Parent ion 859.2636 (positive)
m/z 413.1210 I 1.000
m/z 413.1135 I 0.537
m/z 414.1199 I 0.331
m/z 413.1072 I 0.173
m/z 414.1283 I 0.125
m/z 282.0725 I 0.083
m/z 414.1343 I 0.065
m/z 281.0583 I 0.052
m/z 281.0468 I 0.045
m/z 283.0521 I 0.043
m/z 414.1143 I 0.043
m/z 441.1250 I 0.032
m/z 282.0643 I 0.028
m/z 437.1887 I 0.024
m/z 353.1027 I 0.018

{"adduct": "[2M+Na]+", "formula": "C19H17F3N6O2", "smiles": "Cc1ccc(-c2nnn(C(C)C(=O)NCC(=O)Nc3ccc(F)c(F)c3F)n2)cc1", "instrument": "Bruker timsTOF Pro 2", "collision_energy": "60 eV", "ccs": "272.5"}
